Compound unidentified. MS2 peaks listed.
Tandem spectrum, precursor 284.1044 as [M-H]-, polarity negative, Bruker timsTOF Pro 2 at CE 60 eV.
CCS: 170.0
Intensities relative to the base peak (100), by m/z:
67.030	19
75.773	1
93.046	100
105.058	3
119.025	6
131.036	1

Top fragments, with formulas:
119.025 C6H3N2O-; 105.058 C7H7N-; 93.046 C5H5N2-
Elemental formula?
C15H15N3O3
Total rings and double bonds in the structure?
10
Can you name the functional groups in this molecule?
ester, amide, methoxy, benzene ring, pyrimidine
Predicted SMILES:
COC(=O)c1ccc(C)c(NC(=O)Cc2cncnc2)c1
Proposed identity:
methyl 4-methyl-3-[2-(pyrimidin-5-yl)acetamido]benzoate
